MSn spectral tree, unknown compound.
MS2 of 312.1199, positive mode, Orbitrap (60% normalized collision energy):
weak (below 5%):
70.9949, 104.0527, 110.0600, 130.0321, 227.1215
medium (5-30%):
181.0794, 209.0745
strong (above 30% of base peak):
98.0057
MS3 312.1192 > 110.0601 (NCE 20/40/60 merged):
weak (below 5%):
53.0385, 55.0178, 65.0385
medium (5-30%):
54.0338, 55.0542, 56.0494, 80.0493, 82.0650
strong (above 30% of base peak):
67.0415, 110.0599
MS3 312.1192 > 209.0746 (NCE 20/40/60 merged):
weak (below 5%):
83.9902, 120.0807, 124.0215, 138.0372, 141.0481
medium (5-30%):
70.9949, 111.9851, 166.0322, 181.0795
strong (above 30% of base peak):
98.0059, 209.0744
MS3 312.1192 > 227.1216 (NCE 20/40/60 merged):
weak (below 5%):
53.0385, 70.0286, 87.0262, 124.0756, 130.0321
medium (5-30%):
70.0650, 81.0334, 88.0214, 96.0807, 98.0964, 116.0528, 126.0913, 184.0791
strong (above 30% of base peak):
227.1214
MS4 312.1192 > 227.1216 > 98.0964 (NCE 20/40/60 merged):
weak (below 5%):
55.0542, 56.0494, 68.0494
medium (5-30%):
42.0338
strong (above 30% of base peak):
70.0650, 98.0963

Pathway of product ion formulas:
C14H22N3OS2+ -(C8H14N2S2)-> C6H8NO+
C14H22N3OS2+ -(C4H9NS)-> C10H13N2OS+
C14H22N3OS2+ -(C3H3NS)-> C11H19N2OS+ -(C5H7NOS)-> C6H12N+
What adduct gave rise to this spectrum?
[M+H]+
Give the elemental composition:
C14H21N3OS2
In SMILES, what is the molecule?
O=C(C1CCCN(Cc2cncs2)C1)N1CCSCC1
What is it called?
4-{1-[(1,3-thiazol-5-yl)methyl]piperidine-3-carbonyl}thiomorpholine
